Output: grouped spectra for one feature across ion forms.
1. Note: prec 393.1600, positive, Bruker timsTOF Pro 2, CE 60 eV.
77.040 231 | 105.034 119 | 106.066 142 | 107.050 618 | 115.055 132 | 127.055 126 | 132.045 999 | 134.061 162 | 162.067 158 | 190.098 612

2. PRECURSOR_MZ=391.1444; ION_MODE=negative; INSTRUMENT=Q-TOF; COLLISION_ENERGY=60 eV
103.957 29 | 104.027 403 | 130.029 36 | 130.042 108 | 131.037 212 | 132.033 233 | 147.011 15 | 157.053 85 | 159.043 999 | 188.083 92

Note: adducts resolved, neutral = 392.1527 from 393.1600 as [M+H]+, 392.1517 from 391.1444 as [M-H]-.
Question: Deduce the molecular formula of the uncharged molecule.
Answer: C18H24N4O4S
Question: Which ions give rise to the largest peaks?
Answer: from the [M-H]- precursor, 188.083 C10H10N3O-, 131.037 C6H3N4-, 130.042 C7H4N3-, 104.027 C5H2N3-
Question: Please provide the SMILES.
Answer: CCOc1ccc(-c2cn(C3CN(C(=O)CS(=O)(=O)C(C)C)C3)nn2)cc1
Question: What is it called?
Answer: 1-{3-[4-(4-ethoxyphenyl)-1H-1,2,3-triazol-1-yl]azetidin-1-yl}-2-(propane-2-sulfonyl)ethan-1-one
